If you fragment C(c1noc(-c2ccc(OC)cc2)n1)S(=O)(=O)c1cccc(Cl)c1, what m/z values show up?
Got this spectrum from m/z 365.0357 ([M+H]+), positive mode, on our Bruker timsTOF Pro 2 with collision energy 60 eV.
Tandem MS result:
strong (>30%): 135.044
medium (5-30%): 159.068 133.053 107.050 [C7H7O+] 92.026 77.039 [C6H5+]
weak (<5%): 158.061 144.045 [C9H6NO+] 130.972 [C5H4ClS+]
CCS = 181.9
